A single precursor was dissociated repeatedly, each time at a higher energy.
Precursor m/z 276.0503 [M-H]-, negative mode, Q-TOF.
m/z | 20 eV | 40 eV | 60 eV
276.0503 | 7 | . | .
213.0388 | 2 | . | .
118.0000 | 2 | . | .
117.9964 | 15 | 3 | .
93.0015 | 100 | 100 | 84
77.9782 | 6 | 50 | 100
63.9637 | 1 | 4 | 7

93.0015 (C2H5O2S-) dominates at low energy and 77.9782 (CH2O2S-) at high energy.
Formula: C11H13F2NO3S
Smiles: C(C(=O)NC(C)c1ccc(F)cc1F)S(C)(=O)=O
Name: N-[1-(2,4-difluorophenyl)ethyl]-2-methanesulfonylacetamide
